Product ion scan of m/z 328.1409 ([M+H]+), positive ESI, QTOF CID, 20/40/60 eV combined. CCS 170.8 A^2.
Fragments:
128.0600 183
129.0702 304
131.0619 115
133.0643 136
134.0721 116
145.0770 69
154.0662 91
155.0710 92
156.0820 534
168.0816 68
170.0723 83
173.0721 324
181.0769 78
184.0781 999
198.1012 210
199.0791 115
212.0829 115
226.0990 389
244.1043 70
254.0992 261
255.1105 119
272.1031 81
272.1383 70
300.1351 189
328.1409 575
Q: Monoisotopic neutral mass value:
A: 327.1331
Q: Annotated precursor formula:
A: C16H18N5O3+
Q: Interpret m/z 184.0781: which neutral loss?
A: C4H8N4O2
Q: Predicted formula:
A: C16H17N5O3
Q: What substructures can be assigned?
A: ester; lactam; benzene ring
Q: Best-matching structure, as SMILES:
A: CCOC(=O)CCC12CCC(=O)N1c1ccccc1-c1nnnn12
